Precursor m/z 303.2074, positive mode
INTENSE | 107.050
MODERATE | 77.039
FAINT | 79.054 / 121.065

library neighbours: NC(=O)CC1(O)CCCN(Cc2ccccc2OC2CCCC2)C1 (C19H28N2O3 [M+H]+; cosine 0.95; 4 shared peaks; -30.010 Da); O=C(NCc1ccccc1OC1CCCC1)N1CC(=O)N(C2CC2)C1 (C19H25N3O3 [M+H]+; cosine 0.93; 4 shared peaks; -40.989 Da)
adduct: [M+H]+
candidate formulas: C11H26N8S (0.0 ppm), C18H26N2O2 (+2.3 ppm), C17H31ClO2 (-3.8 ppm); 11 CHNOPSFCl formulas within 10 ppm
formula: C18H26N2O2
fragments: 107.050 C7H7O+; 79.054 C6H7+; 77.039 C6H5+
smiles: CC1CN(Cc2ccccc2OC2CCCC2)CC1C(N)=O
name: (3S,4S)-1-{[2-(cyclopentyloxy)phenyl]methyl}-4-methylpyrrolidine-3-carboxamide
instrument: Bruker timsTOF Pro 2
collision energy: 40 eV
ccs: 171.9
